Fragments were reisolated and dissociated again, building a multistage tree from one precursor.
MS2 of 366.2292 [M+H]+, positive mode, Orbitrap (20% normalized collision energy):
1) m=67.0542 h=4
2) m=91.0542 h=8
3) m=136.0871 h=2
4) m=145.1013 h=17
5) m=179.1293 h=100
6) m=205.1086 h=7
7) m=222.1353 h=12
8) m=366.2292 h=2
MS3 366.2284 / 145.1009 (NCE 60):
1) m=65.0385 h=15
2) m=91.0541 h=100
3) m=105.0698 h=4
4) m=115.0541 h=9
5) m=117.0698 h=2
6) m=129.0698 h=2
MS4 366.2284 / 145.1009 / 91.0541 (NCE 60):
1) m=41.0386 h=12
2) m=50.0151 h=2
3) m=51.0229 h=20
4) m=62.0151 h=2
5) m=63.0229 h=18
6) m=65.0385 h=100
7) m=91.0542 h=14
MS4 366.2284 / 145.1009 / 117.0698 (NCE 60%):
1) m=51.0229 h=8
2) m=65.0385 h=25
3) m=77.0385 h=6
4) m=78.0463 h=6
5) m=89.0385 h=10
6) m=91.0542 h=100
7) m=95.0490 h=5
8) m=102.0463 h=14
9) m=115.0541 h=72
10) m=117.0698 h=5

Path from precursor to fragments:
C21H28N5O+, minus C10H15N5O gives C11H13+, minus C4H6 gives C7H7+
C21H28N5O+, minus C10H15N5O gives C11H13+, minus C2H4 gives C9H9+
Formula	C21H27N5O
Smiles	C=CCCC(NC(=O)N1CCN(c2nccnc2C)CC1)c1ccccc1
